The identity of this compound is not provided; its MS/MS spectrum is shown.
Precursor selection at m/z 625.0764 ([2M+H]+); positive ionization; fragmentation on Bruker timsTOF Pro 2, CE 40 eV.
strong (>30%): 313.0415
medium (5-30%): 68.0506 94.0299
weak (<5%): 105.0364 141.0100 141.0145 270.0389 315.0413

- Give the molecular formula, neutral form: C13H13ClN2O3S
- Substructures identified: amide, sulfone, benzene ring, aryl chloride
- Propose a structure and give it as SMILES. CS(=O)(=O)c1ccc(CNC(=O)c2ccc[nH]2)cc1Cl
